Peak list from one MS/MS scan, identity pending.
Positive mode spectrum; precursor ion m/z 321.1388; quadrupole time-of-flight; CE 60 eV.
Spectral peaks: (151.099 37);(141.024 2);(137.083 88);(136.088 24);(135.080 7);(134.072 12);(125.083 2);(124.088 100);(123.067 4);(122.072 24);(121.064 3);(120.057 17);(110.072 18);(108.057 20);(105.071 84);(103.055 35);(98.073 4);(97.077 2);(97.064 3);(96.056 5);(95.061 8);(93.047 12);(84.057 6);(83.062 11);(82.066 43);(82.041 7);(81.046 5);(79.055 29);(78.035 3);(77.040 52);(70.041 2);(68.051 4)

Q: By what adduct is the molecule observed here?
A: [M+H]+
Q: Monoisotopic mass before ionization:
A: 320.1307
Q: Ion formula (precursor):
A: C15H21N4O2S+
Q: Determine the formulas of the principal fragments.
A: 151.099 C7H11N4+; 137.083 C6H9N4+; 136.088 C7H10N3+; 124.088 C6H10N3+; 105.071 C8H9+; 103.055 C8H7+; 79.055 C6H7+; 77.040 C6H5+
Q: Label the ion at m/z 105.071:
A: C8H9+
Q: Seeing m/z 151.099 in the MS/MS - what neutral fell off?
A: C8H10O2S
Q: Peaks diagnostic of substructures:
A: 77.040 = phenyl
Q: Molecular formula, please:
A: C15H20N4O2S
Q: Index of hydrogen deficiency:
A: 8
Q: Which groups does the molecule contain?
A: sulfonamide; benzene ring
Q: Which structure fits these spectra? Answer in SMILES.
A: Cn1c(CNS(=O)(=O)CCc2ccccc2)nnc1C1CC1
